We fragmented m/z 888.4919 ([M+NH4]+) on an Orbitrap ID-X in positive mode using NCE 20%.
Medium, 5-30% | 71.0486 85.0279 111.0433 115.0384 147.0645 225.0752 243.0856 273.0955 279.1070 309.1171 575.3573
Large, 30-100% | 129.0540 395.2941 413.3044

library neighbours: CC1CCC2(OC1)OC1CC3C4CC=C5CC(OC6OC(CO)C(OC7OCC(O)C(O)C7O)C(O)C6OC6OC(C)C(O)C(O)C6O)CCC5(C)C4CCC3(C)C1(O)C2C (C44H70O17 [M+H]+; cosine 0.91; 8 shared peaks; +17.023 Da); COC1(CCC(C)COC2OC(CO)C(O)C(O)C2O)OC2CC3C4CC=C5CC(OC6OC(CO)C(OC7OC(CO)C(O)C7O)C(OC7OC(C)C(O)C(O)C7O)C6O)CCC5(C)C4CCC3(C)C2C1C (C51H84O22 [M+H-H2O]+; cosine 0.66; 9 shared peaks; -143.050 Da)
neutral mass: 870.4613
formula: C44H70O17
precursor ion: C44H74NO17+
fragments: 413.3044 C27H41O3+, 395.2941 C27H39O2+, 147.0645 C6H11O4+, 129.0540 C6H9O3+, 115.0384 C5H7O3+, 111.0433 C6H7O2+, 85.0279 C4H5O2+, 71.0486 C4H7O+
np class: Terpenoids > Steroids
name: PolyphyllinH
smiles: CC1CCC2(OC1)OC1CC3C4CC=C5CC(OC6OC(CO)C(OC7OC(CO)C(O)C7O)C(O)C6OC6OC(C)C(O)C(O)C6O)CCC5(C)C4CCC3(C)C1(O)C2C
main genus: Paris
